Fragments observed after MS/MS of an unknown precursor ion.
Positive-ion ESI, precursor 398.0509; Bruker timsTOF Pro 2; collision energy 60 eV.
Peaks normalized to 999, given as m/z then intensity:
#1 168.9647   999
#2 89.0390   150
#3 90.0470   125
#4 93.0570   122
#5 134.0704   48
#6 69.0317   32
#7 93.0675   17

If [M+H]+ is correct, the neutral compound is 398.0509 - 1.0073 = 397.0436 Da.
The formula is C19H16BrN3O2 (+2.6 ppm, RDBE 13).
The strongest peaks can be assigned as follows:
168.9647 C7H6Br+, loss of C12H11N3O2
134.0704 C7H8N3+, loss of C12H9BrO2
93.0570 C6H7N+, loss of C13H10BrN2O2
90.0470 C7H6+, loss of C12H11BrN3O2
89.0390 C7H5+, loss of C12H12BrN3O2
Fragment-to-structure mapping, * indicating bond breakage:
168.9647 *Cc1ccc(Br)cc1
93.0570 *Nc1cccc(*)c1
90.0470 *Cc1ccc(*)cc1
89.0390 *Cc1ccc(*)cc1
In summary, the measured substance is O=C(Cc1ccc(Br)cc1)Nc1cccc(-c2noc(C3CC3)n2)c1, of composition C19H16BrN3O2.
